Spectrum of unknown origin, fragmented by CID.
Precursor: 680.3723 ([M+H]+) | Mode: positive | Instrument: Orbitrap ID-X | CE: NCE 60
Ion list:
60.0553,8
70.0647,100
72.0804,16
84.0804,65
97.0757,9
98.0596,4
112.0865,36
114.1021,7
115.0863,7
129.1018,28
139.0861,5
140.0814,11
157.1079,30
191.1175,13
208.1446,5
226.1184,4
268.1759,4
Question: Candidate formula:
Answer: C30H49N9O9
Question: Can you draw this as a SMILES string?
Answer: CC(C)C(NC(=O)C(CC(=O)O)NC(=O)C(CCCCN)NC(=O)C(N)CCCN=C(N)N)C(=O)NC(Cc1ccc(O)cc1)C(=O)O
Question: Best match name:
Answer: Thymopentin
